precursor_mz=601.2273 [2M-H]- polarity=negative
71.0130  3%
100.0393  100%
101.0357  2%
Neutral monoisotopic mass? 301.1175
Give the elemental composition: C14H15N5O3
Precursor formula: C28H29N10O6-
Canonical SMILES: O=C(O)C1CN(C(=O)NCc2ccnc(-n3cccn3)c2)C1
Instrument: Bruker timsTOF Pro 2
Energy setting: 60 eV
Collision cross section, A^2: 236.0
